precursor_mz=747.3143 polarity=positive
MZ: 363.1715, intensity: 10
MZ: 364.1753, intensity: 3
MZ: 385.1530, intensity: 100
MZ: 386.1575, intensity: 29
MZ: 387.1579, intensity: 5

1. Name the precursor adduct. [2M+Na]+
2. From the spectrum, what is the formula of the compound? C22H22N2O3
3. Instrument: Bruker timsTOF Pro 2
4. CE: 40 eV
5. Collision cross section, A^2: 260.0
